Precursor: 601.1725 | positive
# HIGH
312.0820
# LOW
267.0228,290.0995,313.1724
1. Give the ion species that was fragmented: [2M+Na]+
2. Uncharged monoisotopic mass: 289.0919
3. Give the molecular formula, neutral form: C11H19N3O2S2
4. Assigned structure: CCNc1nnc(SCC(O)CC2(O)CCC2)s1
5. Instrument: Bruker timsTOF Pro 2
6. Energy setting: 20/40/60 eV combined
7. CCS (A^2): 238.2
